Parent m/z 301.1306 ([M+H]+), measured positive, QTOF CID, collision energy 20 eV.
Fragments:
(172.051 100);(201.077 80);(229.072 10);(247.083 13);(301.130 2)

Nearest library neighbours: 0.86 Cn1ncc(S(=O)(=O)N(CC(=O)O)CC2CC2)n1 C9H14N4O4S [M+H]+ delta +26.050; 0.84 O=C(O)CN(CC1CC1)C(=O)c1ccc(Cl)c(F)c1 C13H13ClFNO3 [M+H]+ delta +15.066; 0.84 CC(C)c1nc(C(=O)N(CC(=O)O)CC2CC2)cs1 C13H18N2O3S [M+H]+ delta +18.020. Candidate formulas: C10H19F3N4OS (+0.5 ppm), C15H16N4O3 (+3.6 ppm), C12H17F5N2O (-9.3 ppm); 37 CHNOPSFCl formulas within 10 ppm. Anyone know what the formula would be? C15H16N4O3. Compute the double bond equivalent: 10. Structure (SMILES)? O=C(CNC(=O)c1cnn(-c2ccccc2)n1)OCC1CC1.
